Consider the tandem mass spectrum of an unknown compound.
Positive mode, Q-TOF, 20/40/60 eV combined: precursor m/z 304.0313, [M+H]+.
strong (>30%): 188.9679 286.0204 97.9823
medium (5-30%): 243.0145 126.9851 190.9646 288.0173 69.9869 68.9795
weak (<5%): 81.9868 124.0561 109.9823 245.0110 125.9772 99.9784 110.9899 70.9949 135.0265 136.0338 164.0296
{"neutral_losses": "H2O (water) to 286.0204", "formula": "C11H13NO5S2", "smiles": "CS(=O)(=O)c1ccc(C(=O)NCC2(C(=O)O)CC2)s1", "name": "1-{[(5-methanesulfonylthiophen-2-yl)formamido]methyl}cyclopropane-1-carboxylic acid"}
